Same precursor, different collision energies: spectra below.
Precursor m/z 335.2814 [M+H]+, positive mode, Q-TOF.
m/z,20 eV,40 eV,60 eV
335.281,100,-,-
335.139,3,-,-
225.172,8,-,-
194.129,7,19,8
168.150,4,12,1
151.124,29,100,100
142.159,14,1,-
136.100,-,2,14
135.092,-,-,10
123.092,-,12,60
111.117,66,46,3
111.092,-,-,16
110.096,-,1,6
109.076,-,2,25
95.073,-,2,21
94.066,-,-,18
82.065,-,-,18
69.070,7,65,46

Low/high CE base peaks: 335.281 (C19H35N4O+) / 151.124 (C9H15N2+).
FORMULA: C19H34N4O
SMILES: Cc1nn(C)c(C)c1CC(C)NC(=O)N(C)C(C)C1CCCCC1
